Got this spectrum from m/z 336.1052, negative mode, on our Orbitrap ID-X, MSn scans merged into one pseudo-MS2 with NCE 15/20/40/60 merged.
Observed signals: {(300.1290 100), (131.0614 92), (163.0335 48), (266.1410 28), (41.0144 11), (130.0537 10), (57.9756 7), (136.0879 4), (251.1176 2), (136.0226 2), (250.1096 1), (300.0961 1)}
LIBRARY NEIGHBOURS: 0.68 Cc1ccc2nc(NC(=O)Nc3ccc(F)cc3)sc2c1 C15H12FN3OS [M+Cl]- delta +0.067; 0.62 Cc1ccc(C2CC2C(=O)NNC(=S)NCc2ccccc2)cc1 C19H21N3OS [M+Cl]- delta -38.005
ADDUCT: [M+Cl]-
FORMULA: C15H19N5S
FRAGMENTS: 300.1290 C15H18N5S-; 163.0335 C8H7N2S-; 136.0879 C7H10N3-; 57.9756 CNS-; 41.0144 CHN2-
RDBE: 9
SMILES: Cc1ccc(NC(=S)NN(C)c2nc(C)cnc2C)cc1
